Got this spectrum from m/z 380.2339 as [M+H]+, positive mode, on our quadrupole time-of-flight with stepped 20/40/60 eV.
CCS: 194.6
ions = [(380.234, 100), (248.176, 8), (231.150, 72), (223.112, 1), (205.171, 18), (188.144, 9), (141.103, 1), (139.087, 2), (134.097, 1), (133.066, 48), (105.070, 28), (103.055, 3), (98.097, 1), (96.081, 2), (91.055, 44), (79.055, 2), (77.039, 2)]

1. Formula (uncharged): C23H29N3O2
2. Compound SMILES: O=C(NCC1CCCN(Cc2ccccc2)C1)NC1CCOc2ccccc21
